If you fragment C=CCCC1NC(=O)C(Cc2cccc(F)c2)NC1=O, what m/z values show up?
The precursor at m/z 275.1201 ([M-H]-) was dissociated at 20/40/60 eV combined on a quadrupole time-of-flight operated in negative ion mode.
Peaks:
# BIG PEAKS [over 30%]
111.020 [C4H3N2O2-],275.120 [C15H16FN2O2-],166.074 [C8H10N2O2-],220.066 [C11H9FN2O2-],221.072
# MID-SIZE PEAKS [5 to 30%]
165.066 [C8H9N2O2-],121.045 [C8H6F-],164.051 [C9H7FNO-],101.040 [C8H5-],257.108 [C15H14FN2O-],109.046 [C7H6F-]
# SMALL PEAKS [up to 5%]
176.051,99.019 [C3H3N2O2-],98.013 [C3H2N2O2-]
Collision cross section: 163.6
